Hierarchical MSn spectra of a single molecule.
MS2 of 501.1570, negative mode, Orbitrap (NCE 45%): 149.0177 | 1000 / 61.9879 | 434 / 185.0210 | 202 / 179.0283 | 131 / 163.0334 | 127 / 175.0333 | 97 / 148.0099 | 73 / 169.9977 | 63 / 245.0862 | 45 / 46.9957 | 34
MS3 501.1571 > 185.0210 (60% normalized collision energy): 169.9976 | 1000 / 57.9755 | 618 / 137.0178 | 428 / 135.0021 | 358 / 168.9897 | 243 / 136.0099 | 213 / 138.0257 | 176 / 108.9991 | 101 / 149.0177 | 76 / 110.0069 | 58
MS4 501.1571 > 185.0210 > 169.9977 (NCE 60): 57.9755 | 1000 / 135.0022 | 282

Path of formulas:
C23H29N6OS3- -(C16H20N4OS)-> C7H9N2S2- -(CH3)-> C6H6N2S2-
1. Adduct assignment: [M-H]-
2. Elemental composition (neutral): C23H30N6OS3
3. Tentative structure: C(CSc1nc2ccccc2[nH]1)N1CCN(CC(=O)Nc2c(SC)cc(C)nc2SC)CC1
